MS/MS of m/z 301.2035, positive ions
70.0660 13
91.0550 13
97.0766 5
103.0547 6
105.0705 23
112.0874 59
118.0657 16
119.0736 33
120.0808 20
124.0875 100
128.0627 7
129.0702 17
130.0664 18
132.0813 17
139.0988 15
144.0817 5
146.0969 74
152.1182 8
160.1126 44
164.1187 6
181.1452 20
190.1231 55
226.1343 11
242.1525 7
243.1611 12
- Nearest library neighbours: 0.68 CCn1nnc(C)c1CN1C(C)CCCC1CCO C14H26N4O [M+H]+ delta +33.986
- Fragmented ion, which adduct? [M+H]+
- Suggest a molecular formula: C17H24N4O
- Key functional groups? tertiary amine; benzene ring; morpholine
- SMILES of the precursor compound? CC(C)c1nc(CN2CC(c3ccccc3)OCC2C)n[nH]1
- Instrument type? Bruker timsTOF Pro 2
- Collision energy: 40 eV
